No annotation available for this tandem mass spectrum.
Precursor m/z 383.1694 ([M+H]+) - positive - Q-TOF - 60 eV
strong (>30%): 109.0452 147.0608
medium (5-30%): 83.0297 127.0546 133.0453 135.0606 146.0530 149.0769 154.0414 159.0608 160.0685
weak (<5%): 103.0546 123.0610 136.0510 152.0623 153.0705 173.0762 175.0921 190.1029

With [M+H]+ as the ion type, we get M = 383.1694 - 1.0073 = 382.1621.
Candidates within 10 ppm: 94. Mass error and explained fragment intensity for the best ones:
C13H19FN10O3 -1.1 ppm, 100%
C18H21F3N4O2 +1.2 ppm, 100%
C20H27FO4S +1.9 ppm, 100%
C13H19FN10O3 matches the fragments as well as C18H21F3N4O2; still, the formula is C18H21F3N4O2 (+1.2 ppm, RDBE 9).
What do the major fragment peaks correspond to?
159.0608 C11H8F+, loss of C7H14F2N4O2
154.0414 C6H5FN3O+, loss of C12H17F2NO
147.0608 C10H8F+, loss of C8H14F2N4O2
135.0606 C9H8F+, loss of C9H14F2N4O2
133.0453 C9H6F+, loss of C9H16F2N4O2
127.0546 C10H7+, loss of C8H15F3N4O2
109.0452 C7H6F+, loss of C11H16F2N4O2; fluorobenzyl
Q: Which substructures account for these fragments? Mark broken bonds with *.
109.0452 *Cc1ccc(F)cc1
All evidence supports C18H21F3N4O2 with the connectivity Cn1ncc(NC(=O)N2CCC(CO)(Cc3ccc(F)cc3)C2)c1C(F)F.
